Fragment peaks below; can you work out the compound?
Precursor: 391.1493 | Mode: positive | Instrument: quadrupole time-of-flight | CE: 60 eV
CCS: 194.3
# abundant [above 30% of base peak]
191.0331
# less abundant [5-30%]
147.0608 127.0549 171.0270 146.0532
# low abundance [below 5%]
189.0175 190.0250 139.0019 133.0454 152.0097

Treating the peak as [M+H]+ leaves a neutral of 391.1493 - 1.0073 = 390.1420 Da.
Formula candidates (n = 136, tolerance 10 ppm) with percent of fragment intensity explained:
C17H24F2N2O4S -1.2 ppm, 100%
C11H25F2N6O3PS +1.5 ppm, 100%
C20H23FN2O3S +1.7 ppm, 100%
C15H18F4N6O2 -1.8 ppm, 100%
Equal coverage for C20H23FN2O3S and C15H18F4N6O2 in the MS/MS; the formula we report is C20H23FN2O3S (+1.7 ppm, RDBE 10).
Diagnostic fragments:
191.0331 C11H8FS+, loss of C9H16N2O3
190.0250 C11H7FS+, loss of C9H17N2O3
189.0175 C11H6FS+, loss of C9H18N2O3
We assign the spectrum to 3-(4-{[5-(3-fluorophenyl)thiophen-2-yl]methyl}piperazin-1-yl)-2,2-dimethyl-3-oxopropanoic acid, formula C20H23FN2O3S, SMILES CC(C)(C(=O)O)C(=O)N1CCN(Cc2ccc(-c3cccc(F)c3)s2)CC1.
